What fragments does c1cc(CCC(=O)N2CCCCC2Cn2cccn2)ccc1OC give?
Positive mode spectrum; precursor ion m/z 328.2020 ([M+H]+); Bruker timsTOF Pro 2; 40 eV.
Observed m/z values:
98.097	7	C6H12N+
121.065	100	C8H9O+
166.135	2	C9H16N3+
260.166	29	C16H22NO2+
CCS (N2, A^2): 173.7
